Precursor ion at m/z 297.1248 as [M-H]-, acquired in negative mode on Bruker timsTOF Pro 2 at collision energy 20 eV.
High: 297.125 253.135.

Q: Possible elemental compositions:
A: C17H18N2O3 (+1.1 ppm), C14H19FN2O4 (-2.7 ppm), C12H18F4N2O2 (+5.5 ppm); 33 CHNOPSFCl formulas within 10 ppm
Q: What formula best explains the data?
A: C17H18N2O3
Q: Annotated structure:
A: N#CC1(C(=O)N2CCc3ccc(C(=O)O)cc3C2)CCCC1
